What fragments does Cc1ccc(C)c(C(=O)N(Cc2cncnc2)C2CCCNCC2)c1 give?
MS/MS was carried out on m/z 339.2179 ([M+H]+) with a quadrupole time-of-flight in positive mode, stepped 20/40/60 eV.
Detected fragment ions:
Short, up to 5%: m/z 228.1386 [C15H18NO+]
Medium, 5 to 30%: m/z 103.0547 [C8H7+]	98.0969 [C6H12N+]	79.0548 [C6H7+]	77.0391 [C6H5+]
Tall, over 30%: m/z 339.2182 [C20H27N4O+]	133.0654 [C9H9O+]	105.0704 [C8H9+]
Collision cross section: 185.7
